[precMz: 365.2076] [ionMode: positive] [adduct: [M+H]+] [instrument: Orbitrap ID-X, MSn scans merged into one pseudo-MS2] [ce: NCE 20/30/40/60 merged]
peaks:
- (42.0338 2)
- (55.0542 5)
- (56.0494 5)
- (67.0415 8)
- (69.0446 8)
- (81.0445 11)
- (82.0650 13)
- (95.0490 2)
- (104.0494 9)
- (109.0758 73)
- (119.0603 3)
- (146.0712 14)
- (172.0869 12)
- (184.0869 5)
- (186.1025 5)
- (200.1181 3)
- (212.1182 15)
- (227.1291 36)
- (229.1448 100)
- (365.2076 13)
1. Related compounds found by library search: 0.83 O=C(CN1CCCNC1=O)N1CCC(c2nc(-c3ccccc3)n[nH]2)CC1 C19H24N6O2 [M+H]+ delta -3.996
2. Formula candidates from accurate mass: C16H29FN2O6 (-1.8 ppm), C20H24N6O (-2.3 ppm), C18H33ClO5 (-3.6 ppm); 21 CHNOPSFCl formulas within 5 ppm
3. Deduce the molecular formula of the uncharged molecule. C20H24N6O
4. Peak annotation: 229.1448 C13H17N4+; 227.1291 C13H15N4+; 212.1182 C13H14N3+; 172.0869 C10H10N3+; 146.0712 C8H8N3+; 109.0758 C6H9N2+; 82.0650 C5H8N+; 67.0415 C4H5N+
5. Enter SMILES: CC(C)(C(=O)N1CCC(c2nc(-c3ccccc3)n[nH]2)CC1)c1cnc[nH]1
